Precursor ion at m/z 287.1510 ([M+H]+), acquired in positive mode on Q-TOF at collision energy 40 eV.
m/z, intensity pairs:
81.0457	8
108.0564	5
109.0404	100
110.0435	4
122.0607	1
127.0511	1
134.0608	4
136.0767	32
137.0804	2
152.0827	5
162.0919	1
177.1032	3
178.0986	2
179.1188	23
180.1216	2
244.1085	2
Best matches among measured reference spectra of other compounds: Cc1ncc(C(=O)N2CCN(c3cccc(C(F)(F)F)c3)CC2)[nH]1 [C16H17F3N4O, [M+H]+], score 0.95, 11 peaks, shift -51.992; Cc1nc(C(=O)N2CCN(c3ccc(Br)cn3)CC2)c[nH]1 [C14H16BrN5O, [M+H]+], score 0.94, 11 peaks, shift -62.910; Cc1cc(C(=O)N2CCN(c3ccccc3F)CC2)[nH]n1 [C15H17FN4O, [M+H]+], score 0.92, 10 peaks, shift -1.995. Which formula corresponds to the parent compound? C15H18N4O2. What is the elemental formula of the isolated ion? C15H19N4O2+. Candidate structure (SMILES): c1ccc(N2CCN(C(=O)c3c[nH]c(C)n3)CC2)cc1O.
